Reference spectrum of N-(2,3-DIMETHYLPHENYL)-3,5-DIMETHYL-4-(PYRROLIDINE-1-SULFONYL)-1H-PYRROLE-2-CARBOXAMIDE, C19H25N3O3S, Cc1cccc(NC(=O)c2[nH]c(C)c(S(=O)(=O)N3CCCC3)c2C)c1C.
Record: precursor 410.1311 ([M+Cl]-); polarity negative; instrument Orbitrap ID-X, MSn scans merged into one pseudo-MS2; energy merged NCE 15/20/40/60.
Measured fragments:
above 30% of base peak: [240.1264, 374.1540]
5-30%: [157.0199, 227.0855, 229.0974, 256.1211, 304.0882]
below 5%: [41.9982, 63.9622, 92.0506, 109.0532, 239.1186]
